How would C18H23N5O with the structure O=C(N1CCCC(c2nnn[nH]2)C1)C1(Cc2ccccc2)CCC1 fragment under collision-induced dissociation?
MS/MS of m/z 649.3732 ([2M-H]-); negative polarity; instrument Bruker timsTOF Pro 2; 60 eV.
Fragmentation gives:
171.082	19
296.152	2
324.183	100
CCS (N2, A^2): 252.1
